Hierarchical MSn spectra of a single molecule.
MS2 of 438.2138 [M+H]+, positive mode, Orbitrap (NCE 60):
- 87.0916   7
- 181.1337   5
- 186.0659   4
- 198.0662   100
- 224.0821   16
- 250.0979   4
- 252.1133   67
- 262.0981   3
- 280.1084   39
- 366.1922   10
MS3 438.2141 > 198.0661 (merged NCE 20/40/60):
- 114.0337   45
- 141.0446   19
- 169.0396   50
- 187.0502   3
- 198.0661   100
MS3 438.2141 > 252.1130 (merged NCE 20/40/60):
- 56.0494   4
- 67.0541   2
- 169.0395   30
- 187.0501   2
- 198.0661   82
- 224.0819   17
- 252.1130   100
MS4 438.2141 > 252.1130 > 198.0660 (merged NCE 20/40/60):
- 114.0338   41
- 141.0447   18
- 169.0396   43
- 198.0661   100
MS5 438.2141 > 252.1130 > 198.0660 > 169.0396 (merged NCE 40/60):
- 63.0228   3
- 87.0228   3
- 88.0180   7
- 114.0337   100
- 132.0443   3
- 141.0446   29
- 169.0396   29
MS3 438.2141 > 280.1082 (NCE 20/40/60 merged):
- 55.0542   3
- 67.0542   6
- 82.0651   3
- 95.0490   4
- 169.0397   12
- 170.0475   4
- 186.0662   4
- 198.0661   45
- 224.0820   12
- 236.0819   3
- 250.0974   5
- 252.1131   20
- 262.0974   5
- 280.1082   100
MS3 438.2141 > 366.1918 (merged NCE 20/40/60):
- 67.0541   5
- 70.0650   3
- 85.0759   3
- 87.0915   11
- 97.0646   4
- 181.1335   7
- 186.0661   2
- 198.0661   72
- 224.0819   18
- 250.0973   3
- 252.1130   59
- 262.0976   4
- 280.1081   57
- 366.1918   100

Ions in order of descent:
C23H28N5O4+ -(C12H20N2O3)-> C11H8N3O+
C23H28N5O4+ -(C8H14N2O3)-> C15H14N3O+ -(C4H6)-> C11H8N3O+ -(CH3N)-> C10H5N2O+
C23H28N5O4+ -(C7H14N2O2)-> C16H14N3O2+
C23H28N5O4+ -(C3H4O2)-> C20H24N5O2+
FORMULA: C23H27N5O4
SMILES: CCOC(=O)N1CCN(C(=O)C2CCN(c3ncnc4c3oc3ccccc34)CC2)CC1
